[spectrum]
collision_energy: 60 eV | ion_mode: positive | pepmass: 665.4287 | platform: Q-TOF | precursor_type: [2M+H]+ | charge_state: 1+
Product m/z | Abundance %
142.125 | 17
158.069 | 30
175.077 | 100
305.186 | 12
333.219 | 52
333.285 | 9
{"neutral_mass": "332.2100", "precursor_ion": "C38H57N4O6+", "formula": "C19H28N2O3", "rdbe": "7", "smiles": "CC1C(N(C)CCO)CCN1C(=O)c1cccc(C2CCOC2)c1"}
